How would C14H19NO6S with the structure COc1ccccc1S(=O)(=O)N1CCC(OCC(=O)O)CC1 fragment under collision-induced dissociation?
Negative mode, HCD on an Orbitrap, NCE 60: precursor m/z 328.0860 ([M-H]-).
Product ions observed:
186.0224 ... 0.81, 172.0069 ... 0.23, 156.9959 ... 0.42, 153.9963 ... 0.48, 108.0212 ... 1.00, 107.0372 ... 0.72, 93.0341 ... 0.94, 77.9650 ... 0.19, 75.0083 ... 0.89, 72.9926 ... 0.18,
71.0497 ... 0.32, 63.9620 ... 0.31
